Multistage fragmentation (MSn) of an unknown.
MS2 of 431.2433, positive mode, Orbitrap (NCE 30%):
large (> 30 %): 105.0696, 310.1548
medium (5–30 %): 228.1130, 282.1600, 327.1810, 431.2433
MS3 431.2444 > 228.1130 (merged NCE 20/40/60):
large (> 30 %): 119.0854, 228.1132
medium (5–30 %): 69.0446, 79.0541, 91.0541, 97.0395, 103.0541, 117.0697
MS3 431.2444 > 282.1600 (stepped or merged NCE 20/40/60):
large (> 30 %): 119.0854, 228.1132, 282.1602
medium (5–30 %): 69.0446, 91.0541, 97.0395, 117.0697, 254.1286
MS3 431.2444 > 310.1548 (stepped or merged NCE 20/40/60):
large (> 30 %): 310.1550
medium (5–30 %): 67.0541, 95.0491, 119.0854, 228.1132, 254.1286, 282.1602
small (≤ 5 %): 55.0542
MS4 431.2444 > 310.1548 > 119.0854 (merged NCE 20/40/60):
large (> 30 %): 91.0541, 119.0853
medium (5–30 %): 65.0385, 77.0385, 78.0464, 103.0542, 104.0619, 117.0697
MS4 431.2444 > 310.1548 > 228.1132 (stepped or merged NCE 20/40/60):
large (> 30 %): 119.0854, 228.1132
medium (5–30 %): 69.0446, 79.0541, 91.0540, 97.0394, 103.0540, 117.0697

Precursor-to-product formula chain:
C26H31N4O2+ -(C13H17NO)-> C13H14N3O+
C26H31N4O2+ -(C9H11NO)-> C17H20N3O+
C26H31N4O2+ -(C8H11N)-> C18H20N3O2+ -(C5H6O)-> C13H14N3O+
How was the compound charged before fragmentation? [M+H]+. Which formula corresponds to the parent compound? C26H30N4O2. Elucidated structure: CCc1ccc(Oc2nccnc2N2CCC(C(=O)NC(C)c3ccccc3)CC2)cc1.
